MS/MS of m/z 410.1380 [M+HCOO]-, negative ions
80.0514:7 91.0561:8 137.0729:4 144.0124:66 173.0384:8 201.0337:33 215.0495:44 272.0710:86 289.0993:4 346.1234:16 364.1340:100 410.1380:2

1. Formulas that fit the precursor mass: C11H24N7O3PS (-0.3 ppm), C17H23N3O4S (-3.1 ppm), C12H18F3N7O3 (-6.9 ppm); 83 CHNOPSFCl formulas within 10 ppm
2. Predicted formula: C17H23N3O4S
3. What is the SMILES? CNC(=O)c1cc(S(=O)(=O)N(C)CC(O)Cc2ccccc2)cn1C
4. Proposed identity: 4-[(2-hydroxy-3-phenylpropyl)(methyl)sulfamoyl]-N,1-dimethyl-1H-pyrrole-2-carboxamide
5. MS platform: Bruker timsTOF Pro 2
6. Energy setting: stepped 20/40/60 eV
7. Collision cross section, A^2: 189.0
